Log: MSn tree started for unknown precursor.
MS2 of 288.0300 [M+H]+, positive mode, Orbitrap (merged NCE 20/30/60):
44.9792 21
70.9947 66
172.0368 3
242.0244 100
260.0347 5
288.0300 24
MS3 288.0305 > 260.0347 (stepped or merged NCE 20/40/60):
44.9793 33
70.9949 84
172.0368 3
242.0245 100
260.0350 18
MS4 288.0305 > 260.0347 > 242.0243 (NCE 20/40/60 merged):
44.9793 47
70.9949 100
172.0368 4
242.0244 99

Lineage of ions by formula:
C12H9F3NO2S+ -(CO)-> C11H9F3NOS+ -(H2O)-> C11H7F3NS+
formula: C12H8F3NO2S
smiles: O=C(O)Cc1csc(-c2cccc(C(F)(F)F)c2)n1
